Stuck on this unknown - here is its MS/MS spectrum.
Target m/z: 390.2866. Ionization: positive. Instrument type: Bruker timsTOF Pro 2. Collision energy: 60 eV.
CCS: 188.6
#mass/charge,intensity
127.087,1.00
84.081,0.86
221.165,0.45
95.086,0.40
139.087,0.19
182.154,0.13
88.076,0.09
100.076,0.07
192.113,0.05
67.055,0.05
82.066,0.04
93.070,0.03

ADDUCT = [M+H]+
NEUTRAL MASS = 389.2791
PRECURSOR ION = C21H36N5O2+
FRAGMENTS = 221.165 C13H21N2O+; 139.087 C7H11N2O+; 127.087 C6H11N2O+; 95.086 C7H11+; 84.081 C5H10N+
DIAGNOSTIC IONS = 100.076 = methylene-morpholinium
FORMULA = C21H35N5O2
RDBE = 7
GROUPS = tertiary amine; urea; morpholine; pyrrolidine; imidazole
SMILES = Cc1nccn1CC1CCCN1C(=O)NCC1(N2CCOCC2)CCCCC1
